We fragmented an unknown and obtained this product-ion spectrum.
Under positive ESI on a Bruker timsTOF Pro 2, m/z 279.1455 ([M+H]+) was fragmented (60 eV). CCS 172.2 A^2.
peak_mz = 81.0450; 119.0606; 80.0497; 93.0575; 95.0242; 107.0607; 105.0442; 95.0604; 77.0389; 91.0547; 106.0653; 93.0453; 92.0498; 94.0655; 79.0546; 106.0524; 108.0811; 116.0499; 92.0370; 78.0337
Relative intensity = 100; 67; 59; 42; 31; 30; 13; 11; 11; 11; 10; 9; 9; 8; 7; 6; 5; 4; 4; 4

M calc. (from [M+H]+): 279.1455 - 1.0073 = 278.1382 Da
Neutral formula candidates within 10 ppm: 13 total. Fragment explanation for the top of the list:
C13H18N4O3 +1.2 ppm, 100%
C11H15FN8 -7.7 ppm, 93%
C11H17F3N4O +10.0 ppm, 81%
Final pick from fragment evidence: C13H18N4O3, at +1.2 ppm, RDBE 7.
Formulas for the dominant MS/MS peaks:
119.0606 C7H7N2+, loss of C6H12N2O3
107.0607 C6H7N2+, loss of C7H12N2O3
105.0442 C6H5N2+, loss of C7H14N2O3
95.0242 C4H3N2O+, loss of C9H16N2O2
93.0575 C6H7N+, loss of C7H12N3O3
81.0450 C4H5N2+, loss of C9H14N2O3
80.0497 C5H6N+, loss of C8H13N3O3
Compound: 3-methyl-1-[(2R,3R)-2-(1H-pyrazol-4-yl)oxane-3-carbonyl]imidazolidin-4-one. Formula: C13H18N4O3. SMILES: CN1CN(C(=O)C2CCCOC2c2cn[nH]c2)CC1=O.
